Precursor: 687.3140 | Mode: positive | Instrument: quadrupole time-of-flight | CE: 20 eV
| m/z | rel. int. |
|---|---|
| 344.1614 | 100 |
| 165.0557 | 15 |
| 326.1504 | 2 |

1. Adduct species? [2M+H]+
2. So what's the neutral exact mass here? 343.1532
3. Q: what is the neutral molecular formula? C18H21N3O4
4. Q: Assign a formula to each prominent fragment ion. 344.1614 C18H22N3O4+, 165.0557 C9H9O3+
5. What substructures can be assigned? carboxylic acid, amide, methoxy, benzene ring, pyrazole
6. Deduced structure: C1CCC(n2ccc(C(=O)NCc3ccc(OC)c(C(=O)O)c3)n2)C1
